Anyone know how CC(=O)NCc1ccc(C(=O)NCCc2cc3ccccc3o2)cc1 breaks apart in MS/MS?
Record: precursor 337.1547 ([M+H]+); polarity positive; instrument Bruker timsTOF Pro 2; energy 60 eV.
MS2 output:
S (> 30 %): m/z 91.055 [C7H7+], 106.066 [C7H8N+], 115.055 [C9H7+], 117.071 [C9H9+]
M (5–30 %): m/z 79.055 [C6H7+], 89.039 [C7H5+], 127.055 [C10H7+], 134.061 [C8H8NO+]
CCS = 187.3
